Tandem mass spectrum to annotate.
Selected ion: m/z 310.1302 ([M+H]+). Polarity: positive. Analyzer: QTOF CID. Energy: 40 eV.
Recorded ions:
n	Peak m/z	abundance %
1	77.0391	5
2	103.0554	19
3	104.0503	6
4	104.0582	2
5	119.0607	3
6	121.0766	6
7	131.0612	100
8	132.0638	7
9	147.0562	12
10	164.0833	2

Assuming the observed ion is [M+H]+, M is 310.1302 - 1.0073 = 309.1229 Da.
Note: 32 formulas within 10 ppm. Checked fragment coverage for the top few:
C16H15N5O2 +1.1 ppm, 95%
C13H16FN5O3 -2.6 ppm, 95%
C14H20N3O3P -4.2 ppm, 95%
C15H20ClN3O2 -4.8 ppm, 95%
The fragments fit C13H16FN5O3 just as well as C16H15N5O2, but the true formula is C16H15N5O2 (+1.1 ppm, RDBE 12).
Working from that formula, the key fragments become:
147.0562 C8H7N2O+, loss of C8H9N3O
131.0612 C8H7N2+, loss of C8H9N3O2
121.0766 C7H9N2+, loss of C9H7N3O2
104.0503 C7H6N+, loss of C9H10N4O2
77.0391 C6H5+, loss of C10H11N5O2; phenyl
Conclusion: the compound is NC(=O)Nc1cccc(NC(=O)Cn2ncc3ccccc32)c1, formula C16H15N5O2.
